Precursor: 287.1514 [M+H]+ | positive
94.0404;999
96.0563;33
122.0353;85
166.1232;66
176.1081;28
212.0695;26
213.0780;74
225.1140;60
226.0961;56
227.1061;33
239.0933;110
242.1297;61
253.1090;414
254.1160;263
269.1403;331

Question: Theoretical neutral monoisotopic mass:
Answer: 286.1430
Question: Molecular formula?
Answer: C15H18N4O2
Question: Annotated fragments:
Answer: 269.1403 C15H17N4O+, 253.1090 C14H13N4O+, 94.0404 C4H4N3+
Question: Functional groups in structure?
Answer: amide; phenol; benzene ring
Question: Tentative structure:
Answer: CC(C)(C)c1ccc(O)c(NC(=O)c2nccnc2N)c1
Question: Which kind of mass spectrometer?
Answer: Bruker timsTOF Pro 2
Question: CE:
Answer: 40 eV
